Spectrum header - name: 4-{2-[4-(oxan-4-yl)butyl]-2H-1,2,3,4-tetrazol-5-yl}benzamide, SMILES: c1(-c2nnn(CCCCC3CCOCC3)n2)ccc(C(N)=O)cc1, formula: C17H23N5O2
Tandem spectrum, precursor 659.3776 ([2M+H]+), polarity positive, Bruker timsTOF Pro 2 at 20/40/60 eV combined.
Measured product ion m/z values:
above 30% of base peak | 313.166, 330.193, 145.040
5-30% | 117.034, 89.039, 285.160, 190.072
below 5% | 134.061, 81.071, 147.056
